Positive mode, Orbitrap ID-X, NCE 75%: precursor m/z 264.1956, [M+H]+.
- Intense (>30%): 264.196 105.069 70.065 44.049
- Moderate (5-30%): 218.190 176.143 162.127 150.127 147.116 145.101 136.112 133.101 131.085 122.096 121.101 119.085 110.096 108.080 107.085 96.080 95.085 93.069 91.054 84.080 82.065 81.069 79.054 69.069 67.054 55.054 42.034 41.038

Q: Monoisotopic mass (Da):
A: 263.1885
Q: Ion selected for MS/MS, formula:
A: C16H26NO2+
Q: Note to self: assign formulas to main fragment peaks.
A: 176.143 C12H18N+; 122.096 C8H12N+; 119.085 C9H11+; 108.080 C7H10N+; 105.069 C8H9+; 91.054 C7H7+; 70.065 C4H8N+; 44.049 C2H6N+
Q: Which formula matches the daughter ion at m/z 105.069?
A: C8H9+
Q: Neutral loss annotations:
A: C4H8O2 (C4H8O2) to 176.143
Q: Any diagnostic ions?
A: 70.065 = pyrrolinium (proline/pyrrolidine immonium)
Q: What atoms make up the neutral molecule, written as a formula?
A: C16H25NO2
Q: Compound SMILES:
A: CC(C)C1C2OC(=O)C1C1CCC3CN(C)C2C31C
Q: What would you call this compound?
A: Dendrobine
